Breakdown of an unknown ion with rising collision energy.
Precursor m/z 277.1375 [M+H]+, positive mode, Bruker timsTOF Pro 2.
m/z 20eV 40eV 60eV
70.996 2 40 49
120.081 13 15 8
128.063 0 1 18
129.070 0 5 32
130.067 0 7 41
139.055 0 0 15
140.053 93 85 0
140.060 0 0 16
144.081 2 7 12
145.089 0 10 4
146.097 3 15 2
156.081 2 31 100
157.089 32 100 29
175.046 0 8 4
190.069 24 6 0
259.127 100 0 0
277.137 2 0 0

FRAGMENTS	259.127 C15H19N2S+; 140.053 C7H10NS+; 130.067 C9H8N+; 120.081 C8H10N+
FORMULA	C15H20N2OS
NAME	[4-methyl-3-({[2-(propan-2-yl)-1,3-thiazol-4-yl]methyl}amino)phenyl]methanol
SMILES	CC(C)c1nc(CNc2cc(CO)ccc2C)cs1
